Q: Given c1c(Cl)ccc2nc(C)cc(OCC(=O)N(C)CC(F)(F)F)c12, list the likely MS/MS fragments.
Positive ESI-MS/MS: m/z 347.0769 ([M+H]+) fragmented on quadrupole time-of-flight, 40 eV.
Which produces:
MZ=76.056|INT=3 / MZ=77.020|INT=3 / MZ=92.031|INT=10 / MZ=94.047|INT=10 / MZ=104.051|INT=11 / MZ=112.037|INT=39 / MZ=126.053|INT=49 / MZ=154.048|INT=100 / MZ=206.037|INT=2 / MZ=347.078|INT=4
CCS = 173.8
